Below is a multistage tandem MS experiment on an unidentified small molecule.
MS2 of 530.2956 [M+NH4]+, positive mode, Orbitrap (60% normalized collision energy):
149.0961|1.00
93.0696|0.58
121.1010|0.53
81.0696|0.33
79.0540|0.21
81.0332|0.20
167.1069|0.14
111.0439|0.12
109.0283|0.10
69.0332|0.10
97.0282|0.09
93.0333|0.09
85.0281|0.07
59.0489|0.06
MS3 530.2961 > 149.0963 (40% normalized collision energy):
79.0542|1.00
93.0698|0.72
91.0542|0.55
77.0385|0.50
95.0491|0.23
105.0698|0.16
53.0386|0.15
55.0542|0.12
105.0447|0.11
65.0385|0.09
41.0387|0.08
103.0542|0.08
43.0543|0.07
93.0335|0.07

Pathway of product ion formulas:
C26H44NO10+ -(C16H31NO9)-> C10H13O+
Which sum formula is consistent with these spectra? C26H40O10. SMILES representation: CC(C)(O)C1CC=C(C(=O)OCC2OC(OC(=O)C3=CCC(C(C)(C)O)CC3)C(O)C(O)C2O)CC1. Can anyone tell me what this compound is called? Cuniloside B.
